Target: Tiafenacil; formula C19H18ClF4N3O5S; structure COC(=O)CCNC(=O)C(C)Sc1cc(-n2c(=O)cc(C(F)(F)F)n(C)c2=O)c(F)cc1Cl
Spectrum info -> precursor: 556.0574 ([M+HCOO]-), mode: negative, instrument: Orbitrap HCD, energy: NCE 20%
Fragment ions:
[44.998 1.00, 150.017 0.21, 168.027 0.10, 455.044 0.11]
